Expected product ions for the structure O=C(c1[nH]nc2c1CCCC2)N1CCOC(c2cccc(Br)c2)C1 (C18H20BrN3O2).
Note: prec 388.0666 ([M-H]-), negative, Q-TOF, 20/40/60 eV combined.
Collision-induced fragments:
m/z 388.065 (I 100) m/z 196.962 (I 39) m/z 121.077 (I 36) m/z 165.067 (I 35) m/z 190.099 (I 28) m/z 78.919 (I 25) m/z 130.065 (I 6)
